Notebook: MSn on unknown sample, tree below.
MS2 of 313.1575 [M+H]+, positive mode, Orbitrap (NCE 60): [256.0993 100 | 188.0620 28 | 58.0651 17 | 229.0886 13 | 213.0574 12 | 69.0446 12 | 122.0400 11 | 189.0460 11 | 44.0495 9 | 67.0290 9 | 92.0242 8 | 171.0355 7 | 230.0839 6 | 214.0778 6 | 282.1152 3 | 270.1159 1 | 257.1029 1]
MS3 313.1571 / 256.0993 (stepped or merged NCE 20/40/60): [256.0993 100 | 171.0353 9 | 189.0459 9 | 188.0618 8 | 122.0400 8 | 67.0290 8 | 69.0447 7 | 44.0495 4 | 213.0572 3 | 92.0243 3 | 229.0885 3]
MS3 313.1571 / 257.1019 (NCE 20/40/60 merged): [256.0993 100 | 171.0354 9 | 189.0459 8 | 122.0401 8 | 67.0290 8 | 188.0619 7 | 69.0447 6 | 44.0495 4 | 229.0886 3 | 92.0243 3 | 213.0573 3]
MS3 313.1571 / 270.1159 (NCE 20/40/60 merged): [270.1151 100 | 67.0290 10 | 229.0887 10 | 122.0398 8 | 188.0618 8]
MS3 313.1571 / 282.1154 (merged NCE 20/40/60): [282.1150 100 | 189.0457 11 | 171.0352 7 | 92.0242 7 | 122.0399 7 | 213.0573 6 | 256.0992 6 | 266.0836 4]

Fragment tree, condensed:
C16H18FN6+, minus C3H7N gives C13H11FN5+
C16H18FN6+, minus C2H5N gives C14H13FN5+
C16H18FN6+, minus CH5N gives C15H13FN5+
FORMULA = C16H17FN6
SMILES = CN1CCN(c2nc(N)c(C#N)c(-c3ccc(F)cc3)n2)CC1
